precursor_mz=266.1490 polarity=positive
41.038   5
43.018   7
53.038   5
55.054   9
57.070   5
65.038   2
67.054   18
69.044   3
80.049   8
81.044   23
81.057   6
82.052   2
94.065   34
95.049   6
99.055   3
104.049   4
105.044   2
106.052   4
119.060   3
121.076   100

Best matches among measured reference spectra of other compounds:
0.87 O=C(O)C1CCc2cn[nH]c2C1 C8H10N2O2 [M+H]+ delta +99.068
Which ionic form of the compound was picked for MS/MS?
[M+H]+
Which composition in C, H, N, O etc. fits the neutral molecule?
C13H19N3O3
MS2 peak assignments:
121.076 C7H9N2+, 94.065 C6H8N+, 81.044 C4H5N2+, 67.054 C5H7+, 55.054 C4H7+
Diagnostic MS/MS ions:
57.070 = butyl cation
Compound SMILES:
O=C(NOC1CCOCC1)C1CCCc2ccnn21
Instrument:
Orbitrap ID-X
CE:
NCE 60
